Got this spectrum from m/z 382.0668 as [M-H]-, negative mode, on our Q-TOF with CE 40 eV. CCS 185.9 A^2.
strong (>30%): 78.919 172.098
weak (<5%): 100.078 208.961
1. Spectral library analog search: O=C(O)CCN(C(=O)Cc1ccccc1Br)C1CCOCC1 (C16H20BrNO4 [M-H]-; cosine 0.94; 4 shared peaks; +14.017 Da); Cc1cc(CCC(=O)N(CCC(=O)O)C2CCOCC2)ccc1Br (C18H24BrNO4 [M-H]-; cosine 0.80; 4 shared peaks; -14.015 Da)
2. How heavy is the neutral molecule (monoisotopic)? 383.0732
3. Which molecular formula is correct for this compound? C17H22BrNO4
4. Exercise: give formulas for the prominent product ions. 172.098 C8H14NO3-, 100.078 C5H10NO-, 78.919 Br-
5. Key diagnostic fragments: 78.919 = bromide
6. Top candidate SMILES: O=C(O)CCN(C(=O)CCc1ccccc1Br)C1CCOCC1
